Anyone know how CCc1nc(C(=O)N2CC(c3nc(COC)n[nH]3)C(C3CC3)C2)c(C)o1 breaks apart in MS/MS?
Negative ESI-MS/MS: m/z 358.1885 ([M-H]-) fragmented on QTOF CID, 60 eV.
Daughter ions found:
strong (>30%): 106.065 [C7H8N-] 147.081 162.105 [C9H12N3-] 178.097 [C9H12N3O-] 221.144
medium (5-30%): 132.081
weak (<5%): 92.032 130.075 243.102
Collision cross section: 204.8
